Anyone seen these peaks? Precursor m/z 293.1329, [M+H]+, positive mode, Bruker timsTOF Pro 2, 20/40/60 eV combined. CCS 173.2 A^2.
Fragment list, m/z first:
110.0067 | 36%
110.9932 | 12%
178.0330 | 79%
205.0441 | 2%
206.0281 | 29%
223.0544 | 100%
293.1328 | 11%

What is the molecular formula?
C15H20N2O2S
Canonical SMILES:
CCC(C)(C)NC(=O)Cc1nc(-c2ccsc2)oc1C
